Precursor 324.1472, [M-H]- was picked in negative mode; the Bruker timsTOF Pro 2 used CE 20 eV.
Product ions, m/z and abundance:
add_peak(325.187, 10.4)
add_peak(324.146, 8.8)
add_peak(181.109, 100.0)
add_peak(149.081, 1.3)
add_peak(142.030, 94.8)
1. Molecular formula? C17H19N5O2
2. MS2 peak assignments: 181.109 C8H13N4O-, 142.030 C9H4NO-
3. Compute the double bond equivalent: 11
4. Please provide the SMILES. COC1CC(c2nc(C)n[nH]2)N(C(=O)Cc2ccc(C#N)cc2)C1
5. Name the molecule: 4-{2-[(2S,4R)-4-methoxy-2-(3-methyl-1H-1,2,4-triazol-5-yl)pyrrolidin-1-yl]-2-oxoethyl}benzonitrile
